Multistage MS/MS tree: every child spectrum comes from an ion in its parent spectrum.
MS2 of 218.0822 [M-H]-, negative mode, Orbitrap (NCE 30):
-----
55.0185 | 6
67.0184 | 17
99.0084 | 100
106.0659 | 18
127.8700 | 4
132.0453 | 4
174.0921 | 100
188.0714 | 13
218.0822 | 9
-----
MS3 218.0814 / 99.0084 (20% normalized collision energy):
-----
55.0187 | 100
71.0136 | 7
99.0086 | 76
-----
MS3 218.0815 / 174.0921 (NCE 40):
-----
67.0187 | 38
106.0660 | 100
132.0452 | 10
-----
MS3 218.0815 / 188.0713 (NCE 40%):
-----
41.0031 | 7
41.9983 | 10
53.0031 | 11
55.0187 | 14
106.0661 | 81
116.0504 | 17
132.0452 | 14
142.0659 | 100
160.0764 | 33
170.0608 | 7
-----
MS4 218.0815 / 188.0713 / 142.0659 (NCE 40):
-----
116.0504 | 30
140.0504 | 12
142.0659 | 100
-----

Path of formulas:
C12H12NO3-, minus C8H9N gives C4H3O3-
C12H12NO3-, minus CO2 gives C11H12NO-
C12H12NO3-, minus CH2O gives C11H10NO2-, minus CH2O2 gives C10H8N-
1. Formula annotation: C12H13NO3
2. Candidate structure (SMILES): Cc1ccccc1N1CC(C(=O)O)CC1=O
